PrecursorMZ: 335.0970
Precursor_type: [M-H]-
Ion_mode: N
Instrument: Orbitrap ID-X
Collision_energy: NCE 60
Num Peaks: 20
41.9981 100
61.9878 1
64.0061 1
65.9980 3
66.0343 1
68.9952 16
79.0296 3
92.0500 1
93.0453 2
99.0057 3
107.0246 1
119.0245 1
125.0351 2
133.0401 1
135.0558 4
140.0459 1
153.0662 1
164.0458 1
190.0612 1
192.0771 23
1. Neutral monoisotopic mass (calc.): 336.1045
2. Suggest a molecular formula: C12H15F3N4O4
3. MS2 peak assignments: 192.0771 C9H10N3O2-, 68.9952 CF3-, 41.9981 CNO-
4. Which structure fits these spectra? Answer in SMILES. Cn1c(=O)cc(N2CCC(NC(=O)OCC(F)(F)F)C2)[nH]c1=O
